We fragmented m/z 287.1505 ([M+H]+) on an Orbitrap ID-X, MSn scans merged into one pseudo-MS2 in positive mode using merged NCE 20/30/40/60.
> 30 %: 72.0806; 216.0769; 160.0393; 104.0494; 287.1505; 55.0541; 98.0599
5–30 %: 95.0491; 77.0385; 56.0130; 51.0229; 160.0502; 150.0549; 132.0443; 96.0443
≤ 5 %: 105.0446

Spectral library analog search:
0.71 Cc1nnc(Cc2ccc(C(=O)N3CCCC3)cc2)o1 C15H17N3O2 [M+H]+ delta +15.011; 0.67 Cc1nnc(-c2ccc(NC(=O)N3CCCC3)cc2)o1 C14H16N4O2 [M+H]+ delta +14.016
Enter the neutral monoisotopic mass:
286.1430
Which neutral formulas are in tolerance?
C15H18N4O2 (+0.9 ppm), C11H23FO7 (+1.5 ppm), C10H21F3N4S (-2.4 ppm), C15H26OS2 (+2.5 ppm), C9H24Cl2N6 (-2.5 ppm); 11 CHNOPSFCl formulas within 5 ppm
Best-fit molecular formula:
C15H18N4O2
Which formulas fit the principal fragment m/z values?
216.0769 C11H10N3O2+; 104.0494 C7H6N+; 72.0806 C4H10N+
Losses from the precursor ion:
C4H9N (pyrrolidine) to 216.0769
Proposed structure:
Cc1noc(-c2ccc(C)c(NC(=O)N3CCCC3)c2)n1
